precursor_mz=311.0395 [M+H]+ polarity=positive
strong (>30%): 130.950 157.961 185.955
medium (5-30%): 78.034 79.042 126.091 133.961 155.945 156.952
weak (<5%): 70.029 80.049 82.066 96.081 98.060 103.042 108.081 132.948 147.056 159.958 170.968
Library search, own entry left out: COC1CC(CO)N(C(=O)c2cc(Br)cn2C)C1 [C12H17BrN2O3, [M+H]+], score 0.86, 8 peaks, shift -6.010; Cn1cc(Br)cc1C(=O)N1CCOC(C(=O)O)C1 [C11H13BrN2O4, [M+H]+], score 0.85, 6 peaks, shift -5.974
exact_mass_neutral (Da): 310.0317
Chemical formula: C13H15BrN2O2
Annotate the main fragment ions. 185.955 C6H5BrNO+, 157.961 C5H5BrN+, 155.945 C5H3BrN+, 79.042 C5H5N+, 78.034 C5H4N+
SMILES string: C(=O)(c1cncc(Br)c1)N1CCOC2CCCC21
What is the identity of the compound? 3-bromo-5-{octahydrocyclopenta[b][1,4]oxazine-4-carbonyl}pyridine
Instrument: Bruker timsTOF Pro 2
Energy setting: 60 eV
CCS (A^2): 166.0
